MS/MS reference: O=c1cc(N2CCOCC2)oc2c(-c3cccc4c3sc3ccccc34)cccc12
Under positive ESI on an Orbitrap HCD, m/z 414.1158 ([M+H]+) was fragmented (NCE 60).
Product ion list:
68.0128:12 68.0493:13[C4H6N+] 70.0285:13[C3H4NO+] 84.0805:12 94.0285:29 112.0755:88 138.0548:15 247.0582:94 258.0504:36 259.0582:23 260.0660:16 275.0532:19 303.0484:100 343.0788:9 370.0906:18[C23H16NO2S+] 414.1175:33[C25H20NO3S+]
